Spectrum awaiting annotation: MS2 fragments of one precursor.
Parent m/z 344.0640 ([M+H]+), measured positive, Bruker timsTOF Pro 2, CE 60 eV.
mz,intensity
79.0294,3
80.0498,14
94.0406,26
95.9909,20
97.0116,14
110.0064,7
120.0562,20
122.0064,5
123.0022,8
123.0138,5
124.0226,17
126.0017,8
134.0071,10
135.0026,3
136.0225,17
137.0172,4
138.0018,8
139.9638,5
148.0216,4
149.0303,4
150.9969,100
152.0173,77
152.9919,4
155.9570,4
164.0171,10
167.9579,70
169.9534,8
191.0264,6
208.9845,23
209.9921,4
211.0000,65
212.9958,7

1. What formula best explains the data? C15H13N5OS2
2. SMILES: C=CCn1c(SCCn2cc(C#N)cn2)nc2ccsc2c1=O
